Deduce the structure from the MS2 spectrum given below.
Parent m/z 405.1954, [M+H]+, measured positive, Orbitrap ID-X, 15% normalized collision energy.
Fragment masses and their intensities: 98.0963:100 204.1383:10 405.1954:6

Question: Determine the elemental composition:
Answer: C20H28N4O3S
Question: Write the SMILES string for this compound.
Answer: c1(CNS(=O)(=O)c2cn3c(n2)CCCC3)ccc(OC2CCN(C)CC2)cc1
